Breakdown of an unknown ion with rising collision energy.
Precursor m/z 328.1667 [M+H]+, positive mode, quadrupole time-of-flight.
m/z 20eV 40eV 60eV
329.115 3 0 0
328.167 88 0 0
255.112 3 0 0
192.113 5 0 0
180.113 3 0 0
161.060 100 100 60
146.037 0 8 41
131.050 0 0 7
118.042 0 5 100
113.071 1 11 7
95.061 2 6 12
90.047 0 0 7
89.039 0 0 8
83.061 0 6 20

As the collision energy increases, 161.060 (C10H9O2+) gives way to 118.042 (C6H4N3+) as the dominant ion.
Annotate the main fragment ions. 161.060 C10H9O2+; 118.042 C6H4N3+; 113.071 C5H9N2O+; 95.061 C5H7N2+; 83.061 C4H7N2+. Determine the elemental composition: C18H21N3O3. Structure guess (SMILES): COc1ccc2oc(CNC3CCOC3c3ccnn3C)cc2c1.
